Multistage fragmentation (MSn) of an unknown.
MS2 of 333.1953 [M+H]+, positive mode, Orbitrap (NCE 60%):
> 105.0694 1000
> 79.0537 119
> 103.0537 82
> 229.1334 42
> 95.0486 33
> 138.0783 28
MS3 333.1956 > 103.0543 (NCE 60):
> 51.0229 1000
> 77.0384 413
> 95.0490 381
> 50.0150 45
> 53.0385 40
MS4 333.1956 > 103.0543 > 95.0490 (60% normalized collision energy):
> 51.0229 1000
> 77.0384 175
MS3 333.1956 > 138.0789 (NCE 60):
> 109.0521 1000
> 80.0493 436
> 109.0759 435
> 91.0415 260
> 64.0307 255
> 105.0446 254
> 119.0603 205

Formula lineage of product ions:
C22H25N2O+ -(C14H18N2O)-> C8H7+
C22H25N2O+ -(C15H15)-> C7H10N2O+
- Chemical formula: C22H24N2O
- Resolved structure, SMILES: Cc1cc(NCCc2ccccc2)cc(=O)n1CCc1ccccc1
